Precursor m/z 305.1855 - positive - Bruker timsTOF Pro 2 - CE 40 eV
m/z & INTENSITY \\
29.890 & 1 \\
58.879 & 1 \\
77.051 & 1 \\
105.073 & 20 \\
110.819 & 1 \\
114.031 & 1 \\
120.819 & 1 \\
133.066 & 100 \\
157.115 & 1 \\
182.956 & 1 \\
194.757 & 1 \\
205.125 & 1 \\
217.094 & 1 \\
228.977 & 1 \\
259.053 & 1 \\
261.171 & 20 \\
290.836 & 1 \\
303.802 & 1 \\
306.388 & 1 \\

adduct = [M+H]+
candidate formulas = C17H24N2O3 (-1.5 ppm), C12H24F4N2O2 (+2.7 ppm), C10H24N8OS (-3.8 ppm), C15H29O4P (-7.0 ppm), C13H28N4S2 (+8.8 ppm); 15 CHNOPSFCl formulas within 10 ppm
formula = C17H24N2O3
rdbe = 7
groups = amide; methoxy; tertiary amine; benzene ring; pyrrolidine
smiles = CNC(=O)C1(COC)CCCN1Cc1ccc2c(c1)CCO2
